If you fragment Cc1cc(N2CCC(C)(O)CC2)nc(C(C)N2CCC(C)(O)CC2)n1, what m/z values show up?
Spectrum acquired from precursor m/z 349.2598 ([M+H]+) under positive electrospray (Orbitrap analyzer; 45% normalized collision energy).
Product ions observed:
263.186: 100 <C14H23N4O+>
208.144: 53 <C11H18N3O+>
234.160: 40 <C13H20N3O+>
142.123: 35 <C8H16NO+>
331.249: 18 <C19H31N4O+>
349.259: 11 <C19H33N4O2+>
98.096: 10 <C6H12N+>
235.168: 10
148.087: 8 <C8H10N3+>
124.112: 5 <C8H14N+>
245.176: 4 <C14H21N4+>
216.149: 4 <C13H18N3+>
160.039: 3
56.049: 3 <C3H6N+>
176.050: 3
218.061: 3
122.071: 3 <C6H8N3+>
190.133: 2 <C11H16N3+>
263.153: 2
